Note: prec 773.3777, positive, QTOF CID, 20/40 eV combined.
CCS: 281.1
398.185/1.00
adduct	[2M+Na]+
formula	C23H25N3O2
